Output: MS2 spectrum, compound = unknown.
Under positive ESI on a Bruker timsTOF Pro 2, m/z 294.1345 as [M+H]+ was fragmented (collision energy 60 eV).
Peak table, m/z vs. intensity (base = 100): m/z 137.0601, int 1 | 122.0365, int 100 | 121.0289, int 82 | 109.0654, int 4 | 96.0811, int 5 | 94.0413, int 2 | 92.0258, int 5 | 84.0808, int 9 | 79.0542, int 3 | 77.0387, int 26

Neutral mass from [M+H]+: 294.1345 - 1.0073 = 293.1272 Da.
With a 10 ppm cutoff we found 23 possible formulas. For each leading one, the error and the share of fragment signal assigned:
C16H15N5O -1.5 ppm, 100%
C8H17ClFN9 -2.5 ppm, 100%
C15H19NO5 +3.1 ppm, 100%
The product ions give C15H19NO5 and C16H15N5O the same support; formula: C15H19NO5 (+3.1 ppm, RDBE 7).
Working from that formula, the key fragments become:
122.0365 C7H6O2+, loss of C8H14NO3
121.0289 C7H5O2+, loss of C8H15NO3
92.0258 C6H4O+, loss of C9H16NO4
84.0808 C5H10N+, loss of C10H10O5
77.0387 C6H5+, loss of C9H15NO5; phenyl
The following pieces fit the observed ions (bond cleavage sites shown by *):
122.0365 *Oc1ccccc1OC
121.0289 *Oc1ccccc1OC
84.0808 *NC1(*)CCCC1
77.0387 *c1ccccc1*
Identified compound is 1-[2-(2-methoxyphenoxy)acetamido]cyclopentane-1-carboxylic acid; C15H19NO5; c1cccc(OC)c1OCC(=O)NC1(C(=O)O)CCCC1
